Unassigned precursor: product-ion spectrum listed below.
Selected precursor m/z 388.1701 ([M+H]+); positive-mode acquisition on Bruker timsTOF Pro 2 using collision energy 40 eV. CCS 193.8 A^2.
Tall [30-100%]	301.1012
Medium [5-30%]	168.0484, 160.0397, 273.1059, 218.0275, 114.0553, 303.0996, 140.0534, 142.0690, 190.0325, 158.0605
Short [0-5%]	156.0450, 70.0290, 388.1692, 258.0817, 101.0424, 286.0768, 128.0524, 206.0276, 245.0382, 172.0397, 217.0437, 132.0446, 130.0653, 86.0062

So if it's [M+H]+, the molecule itself is 388.1701 - 1.0073 = 387.1628 Da.
The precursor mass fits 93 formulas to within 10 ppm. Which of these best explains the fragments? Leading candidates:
C11H27FN7O3PS +2.7 ppm, 70%
C20H25N3O3S +3.0 ppm, 88%
C12H21N9O6 +3.5 ppm, 83%
C10H23F2N9O3S +4.0 ppm, 80%
Second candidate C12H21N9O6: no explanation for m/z 86.0062. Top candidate C20H25N3O3S: C3H4NS+.
Going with C20H25N3O3S here - most fragments fit it, +3.0 ppm off, RDBE 10.
Product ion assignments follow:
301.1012 C16H17N2O2S+, loss of morpholine (C4H9NO)
273.1059 C15H17N2OS+, loss of C5H9NO2
168.0484 C8H10NOS+, loss of C12H16N2O2
160.0397 C9H6NO2+, loss of C11H20N2OS
158.0605 C10H8NO+, loss of C10H18N2O2S
156.0450 C10H6NO+, loss of C10H20N2O2S
142.0690 C7H12NS+, loss of C13H14N2O3
140.0534 C7H10NS+, loss of C13H16N2O3
114.0553 C5H8NO2+, loss of C15H18N2OS
Output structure Cc1c(NC(=O)c2cnc(C(C)(C)C)s2)cccc1C(=O)N1CCOCC1, formula C20H25N3O3S.
